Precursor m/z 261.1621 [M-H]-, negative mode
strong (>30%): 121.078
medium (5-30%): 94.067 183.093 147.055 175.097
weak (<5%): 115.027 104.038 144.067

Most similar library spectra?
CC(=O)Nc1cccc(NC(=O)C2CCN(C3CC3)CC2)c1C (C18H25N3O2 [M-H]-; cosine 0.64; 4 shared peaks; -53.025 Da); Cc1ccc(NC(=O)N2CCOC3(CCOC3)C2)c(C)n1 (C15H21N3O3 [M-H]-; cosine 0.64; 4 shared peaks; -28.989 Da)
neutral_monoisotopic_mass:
262.1681
Which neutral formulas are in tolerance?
C8H22N8S (+2.1 ppm), C14H27ClO2 (-2.2 ppm), C15H22N2O2 (+4.8 ppm); 8 CHNOPSFCl formulas within 10 ppm
Which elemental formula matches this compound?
C15H22N2O2
Annotated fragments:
183.093 C12H11N2-, 147.055 C8H7N2O-, 121.078 C7H9N2-, 104.038 C6H4N2-, 94.067 C6H8N-
SMILES:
CCC1OCCCC1C(=O)Nc1ccc(C)nc1C
Instrument:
Bruker timsTOF Pro 2
CE:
60 eV
Collision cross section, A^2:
167.8
